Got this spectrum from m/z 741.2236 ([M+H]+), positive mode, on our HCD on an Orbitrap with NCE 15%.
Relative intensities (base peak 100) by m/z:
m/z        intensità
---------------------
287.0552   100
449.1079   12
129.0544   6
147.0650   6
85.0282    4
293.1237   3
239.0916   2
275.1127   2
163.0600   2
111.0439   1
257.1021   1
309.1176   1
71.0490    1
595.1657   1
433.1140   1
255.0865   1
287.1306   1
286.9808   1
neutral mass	740.2164
precursor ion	C33H41O19+
fragments	449.1079 C21H21O11+; 287.0552 C15H11O6+; 147.0650 C6H11O4+; 129.0544 C6H9O3+; 85.0282 C4H5O2+
formula	C33H40O19
rdbe	14
class	Phenylpropanoids and polyketides > Flavonoids > Flavonoid glycosides
np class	Shikimates and Phenylpropanoids; Flavonoids
groups	phenol, alcohol, glycoside, benzene ring
name	Clitorin
smiles	CC1OC(OCC2OC(Oc3c(-c4ccc(O)cc4)oc4cc(O)cc(O)c4c3=O)C(OC3OC(C)C(O)C(O)C3O)C(O)C2O)C(O)C(O)C1O
reported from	Lysimachia nummularia, Lysimachia fortunei and 12 more
